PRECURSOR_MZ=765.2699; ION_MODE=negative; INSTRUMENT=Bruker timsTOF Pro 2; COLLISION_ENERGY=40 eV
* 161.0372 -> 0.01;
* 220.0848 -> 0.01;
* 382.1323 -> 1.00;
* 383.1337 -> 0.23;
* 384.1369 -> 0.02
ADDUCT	[2M-H]-
FORMULA	C22H17N5O2
RDBE	17
GROUPS	amide; benzene ring; pyridine; pyrazole
SMILES	NC(=O)c1ccc(NC(=O)c2cn(-c3ccccc3)nc2-c2cccnc2)cc1
